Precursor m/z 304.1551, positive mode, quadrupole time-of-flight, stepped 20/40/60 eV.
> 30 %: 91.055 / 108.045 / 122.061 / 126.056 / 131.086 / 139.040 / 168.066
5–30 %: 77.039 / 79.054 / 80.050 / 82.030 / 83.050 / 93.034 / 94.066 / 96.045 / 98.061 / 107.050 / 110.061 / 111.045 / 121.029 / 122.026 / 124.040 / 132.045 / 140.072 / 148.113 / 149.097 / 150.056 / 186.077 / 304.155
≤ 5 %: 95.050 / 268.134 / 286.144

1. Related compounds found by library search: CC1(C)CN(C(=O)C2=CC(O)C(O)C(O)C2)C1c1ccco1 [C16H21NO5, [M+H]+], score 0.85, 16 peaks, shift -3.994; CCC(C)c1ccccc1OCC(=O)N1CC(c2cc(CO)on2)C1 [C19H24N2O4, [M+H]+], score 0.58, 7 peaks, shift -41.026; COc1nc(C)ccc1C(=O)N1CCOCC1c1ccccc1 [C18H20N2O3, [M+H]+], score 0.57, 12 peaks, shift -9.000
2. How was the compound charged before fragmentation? [M+H]+
3. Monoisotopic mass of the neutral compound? 303.1471
4. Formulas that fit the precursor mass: C10H21N7O2S (+0.3 ppm), C10H18F5N5 (-1.4 ppm), C17H21NO4 (+2.5 ppm), C7H23Cl2N9 (+8.2 ppm); 23 CHNOPSFCl formulas within 10 ppm
5. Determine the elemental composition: C17H21NO4
6. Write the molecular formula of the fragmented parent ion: C17H22NO4+
7. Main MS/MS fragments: 168.066 C8H10NO3+, 150.056 C8H8NO2+, 139.040 C7H7O3+, 131.086 C10H11+, 126.056 C6H8NO2+, 122.061 C7H8NO+, 108.045 C6H6NO+, 91.055 C7H7+
8. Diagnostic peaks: 91.055 = benzyl/tropylium
9. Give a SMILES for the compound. CC1CN(C(=O)C2=CC(O)C(O)C(O)C2)C1c1ccccc1
